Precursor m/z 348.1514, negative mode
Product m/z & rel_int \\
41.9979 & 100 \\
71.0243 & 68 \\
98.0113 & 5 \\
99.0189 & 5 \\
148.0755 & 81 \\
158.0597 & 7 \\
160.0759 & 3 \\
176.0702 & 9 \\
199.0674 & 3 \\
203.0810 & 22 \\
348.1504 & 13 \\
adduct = [M-H]-
formula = C18H21F2N3O2
fragments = 203.0810 C11H11N2O2-; 160.0759 C10H10NO-; 148.0755 C9H10NO-; 71.0243 C2H3N2O-; 41.9979 CNO-
smiles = O=C(CCc1ccccc1)NCc1nc(C2CCC(F)(F)CC2)no1
instrument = Orbitrap ID-X
collision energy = merged NCE 20/30/60
